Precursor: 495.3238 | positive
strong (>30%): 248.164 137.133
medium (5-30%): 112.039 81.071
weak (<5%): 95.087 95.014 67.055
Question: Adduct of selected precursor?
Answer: [2M+H]+
Question: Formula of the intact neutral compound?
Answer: C15H21NO2
Question: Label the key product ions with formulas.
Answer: 248.164 C15H22NO2+; 137.133 C10H17+; 112.039 C5H6NO2+; 95.087 C7H11+; 81.071 C6H9+
Question: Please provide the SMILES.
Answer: CC1(C)C2CCC1(C)C(NC(=O)c1ccoc1)C2
Question: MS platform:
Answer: Bruker timsTOF Pro 2
Question: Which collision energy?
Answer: 40 eV
Question: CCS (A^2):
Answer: 230.8
